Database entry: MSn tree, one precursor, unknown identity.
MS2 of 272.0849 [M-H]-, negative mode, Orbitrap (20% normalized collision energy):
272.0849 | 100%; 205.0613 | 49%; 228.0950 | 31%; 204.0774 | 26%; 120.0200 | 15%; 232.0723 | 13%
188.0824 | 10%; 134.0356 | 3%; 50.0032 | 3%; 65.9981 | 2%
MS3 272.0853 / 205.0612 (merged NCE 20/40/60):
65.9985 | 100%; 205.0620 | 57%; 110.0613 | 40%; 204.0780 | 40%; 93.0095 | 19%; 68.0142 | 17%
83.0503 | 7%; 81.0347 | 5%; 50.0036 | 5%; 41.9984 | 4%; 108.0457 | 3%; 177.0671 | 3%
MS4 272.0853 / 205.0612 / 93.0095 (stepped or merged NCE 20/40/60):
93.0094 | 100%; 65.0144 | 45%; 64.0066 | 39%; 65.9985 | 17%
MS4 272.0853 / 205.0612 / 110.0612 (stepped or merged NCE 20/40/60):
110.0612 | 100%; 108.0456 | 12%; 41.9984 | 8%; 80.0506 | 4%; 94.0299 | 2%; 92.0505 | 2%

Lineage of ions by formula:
C11H12F2N3O3-, minus CH3F2N gives C10H9N2O3-, minus C6H8O2 gives C4HN2O-
C11H12F2N3O3-, minus CH3F2N gives C10H9N2O3-, minus C4HNO2 gives C6H8NO-
State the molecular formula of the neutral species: C11H13F2N3O3. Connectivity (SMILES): O=C(O)C1CCCN(C(=O)c2cnn(C(F)F)c2)C1.
